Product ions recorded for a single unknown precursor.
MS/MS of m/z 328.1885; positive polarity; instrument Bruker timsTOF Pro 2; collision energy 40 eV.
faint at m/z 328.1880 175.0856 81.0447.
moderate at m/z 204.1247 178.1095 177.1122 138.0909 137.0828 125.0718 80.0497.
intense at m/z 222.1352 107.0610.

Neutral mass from [M+H]+: 328.1885 - 1.0073 = 327.1812 Da.
Mass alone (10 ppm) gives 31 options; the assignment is C16H21N7O, error +1.4 ppm, RDBE 10.
Explained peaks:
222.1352 C10H16N5O+, loss of C6H6N2
204.1247 C10H14N5+, loss of C6H8N2O
125.0718 C6H9N2O+, loss of C10H13N5
107.0610 C6H7N2+, loss of C10H15N5O
80.0497 C5H6N+, loss of C11H16N6O
Possible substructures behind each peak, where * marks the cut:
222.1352 *OCCN(*)c1cc(CCC)nc2ncnn12
107.0610 *CC(*)Cn1cccn1
Solution: 4-{5-propyl-[1,2,4]triazolo[1,5-a]pyrimidin-7-yl}-2-[(1H-pyrazol-1-yl)methyl]morpholine (C16H21N7O), SMILES CCCc1cc(N2CCOC(Cn3cccn3)C2)n2ncnc2n1.
